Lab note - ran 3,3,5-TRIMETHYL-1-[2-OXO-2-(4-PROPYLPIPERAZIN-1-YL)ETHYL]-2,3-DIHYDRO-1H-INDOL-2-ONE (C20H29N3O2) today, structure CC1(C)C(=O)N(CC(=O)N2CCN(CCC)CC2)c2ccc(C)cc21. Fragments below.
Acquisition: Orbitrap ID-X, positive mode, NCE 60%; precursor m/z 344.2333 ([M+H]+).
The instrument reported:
<peaks>
[129.1382,0.098]
[132.0804,0.025]
[145.0882,0.136]
[160.1117,1.000]
[188.1066,0.184]
</peaks>
